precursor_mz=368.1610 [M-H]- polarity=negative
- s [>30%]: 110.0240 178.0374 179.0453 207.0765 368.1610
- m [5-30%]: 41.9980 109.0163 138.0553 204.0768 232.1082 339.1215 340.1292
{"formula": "C20H23N3O4", "smiles": "c1(=O)cc2n(cc1OCC)CCN(CCNC(=O)c1ccccc1C)C2=O", "instrument": "Orbitrap ID-X", "collision_energy": "stepped or merged NCE 20/30/60"}
